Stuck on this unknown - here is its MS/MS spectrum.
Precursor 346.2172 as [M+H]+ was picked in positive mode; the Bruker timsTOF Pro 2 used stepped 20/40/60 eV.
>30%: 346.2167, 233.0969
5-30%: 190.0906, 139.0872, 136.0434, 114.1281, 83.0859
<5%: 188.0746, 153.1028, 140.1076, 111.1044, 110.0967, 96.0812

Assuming [M+H]+, what neutral mass results? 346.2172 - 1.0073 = 345.2099 Da.
formula_candidates=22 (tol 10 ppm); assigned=C16H31N3O3S; error=+3.8 ppm; rdbe=3
Fragment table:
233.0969 C9H17N2O3S+, loss of C7H15N
190.0906 C8H16NO2S+, loss of C8H16N2O
153.1028 C8H13N2O+, loss of C8H19NO2S
139.0872 C7H11N2O+, loss of C9H21NO2S
136.0434 C4H10NO2S+, loss of C12H22N2O
114.1281 C7H16N+, loss of C9H16N2O3S
83.0859 C6H11+, loss of C10H21N3O3S
Assigned: 3-(cyclopentylmethyl)-1-[1-(2-methanesulfonylethyl)piperidin-4-yl]-3-methylurea / C16H31N3O3S / N1(CCS(C)(=O)=O)CCC(NC(=O)N(C)CC2CCCC2)CC1
